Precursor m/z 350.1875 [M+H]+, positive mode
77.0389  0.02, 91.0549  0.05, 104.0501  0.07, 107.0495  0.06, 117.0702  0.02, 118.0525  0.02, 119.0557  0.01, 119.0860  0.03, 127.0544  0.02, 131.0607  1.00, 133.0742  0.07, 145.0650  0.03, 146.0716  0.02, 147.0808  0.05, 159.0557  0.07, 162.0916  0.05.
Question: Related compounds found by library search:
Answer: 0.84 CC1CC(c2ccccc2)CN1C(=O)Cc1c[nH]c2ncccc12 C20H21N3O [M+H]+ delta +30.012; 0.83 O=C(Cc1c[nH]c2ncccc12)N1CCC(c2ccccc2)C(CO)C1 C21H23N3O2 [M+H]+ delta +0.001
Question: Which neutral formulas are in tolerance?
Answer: C14H28F4NO2P (+2.4 ppm), C12H25FN7O2P (+3.1 ppm), C21H23N3O2 (+3.4 ppm), C13H24F5N3O2 (+3.9 ppm), C16H21F2N7 (-6.9 ppm); 37 CHNOPSFCl formulas within 10 ppm
Question: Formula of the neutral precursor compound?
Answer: C21H23N3O2
Question: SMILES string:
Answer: c12cccnc1[nH]cc2CC(=O)N1CCCC1c1ccc(OCC)cc1
Question: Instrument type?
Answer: Bruker timsTOF Pro 2
Question: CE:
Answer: 60 eV
Question: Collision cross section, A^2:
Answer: 188.8
